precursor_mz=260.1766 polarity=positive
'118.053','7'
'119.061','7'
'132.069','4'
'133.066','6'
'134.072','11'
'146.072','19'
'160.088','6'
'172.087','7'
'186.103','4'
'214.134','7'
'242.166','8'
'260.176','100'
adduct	[M+H]+
neutral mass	259.1685
formula	C15H21N3O
fragments	242.166 C15H20N3+; 214.134 C13H16N3+; 146.072 C8H8N3+; 134.072 C7H8N3+; 118.053 C7H6N2+
groups	alcohol, benzene ring, piperidine, imidazole
smiles	c1ccc2nc(N3CCCC(CC)(CO)C3)[nH]c2c1
name	[1-(1H-1,3-benzodiazol-2-yl)-3-ethylpiperidin-3-yl]methanol
instrument	Bruker timsTOF Pro 2
collision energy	stepped 20/40/60 eV
ccs	159.4
